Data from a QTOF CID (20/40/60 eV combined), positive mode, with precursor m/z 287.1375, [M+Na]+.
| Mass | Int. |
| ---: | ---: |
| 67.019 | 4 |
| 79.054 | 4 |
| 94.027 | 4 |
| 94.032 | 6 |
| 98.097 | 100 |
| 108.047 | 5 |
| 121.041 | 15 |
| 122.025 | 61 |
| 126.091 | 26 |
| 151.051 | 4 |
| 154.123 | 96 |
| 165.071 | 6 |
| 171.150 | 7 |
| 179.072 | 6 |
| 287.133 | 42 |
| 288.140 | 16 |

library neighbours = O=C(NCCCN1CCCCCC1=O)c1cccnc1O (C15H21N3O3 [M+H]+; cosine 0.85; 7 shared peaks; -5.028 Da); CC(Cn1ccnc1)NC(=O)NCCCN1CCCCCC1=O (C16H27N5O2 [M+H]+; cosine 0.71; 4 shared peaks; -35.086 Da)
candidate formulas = C11H21FN2O4 (-1.0 ppm), C12H25O4P (-2.9 ppm), C14H20N2O3 (+3.4 ppm), C13H25ClO3 (-3.6 ppm), C7H17FN8O2 (+9.2 ppm); 12 CHNOPSFCl formulas within 10 ppm
formula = C14H20N2O3
fragments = 126.091 C7H12NO+, 98.097 C6H12N+, 94.027 C3H5NNaO+, 79.054 C6H7+, 67.019 C4H3O+
groups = amide; methoxy; secondary amine; benzene ring
smiles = COc1cccc(NC(=O)CNCC2CCCO2)c1
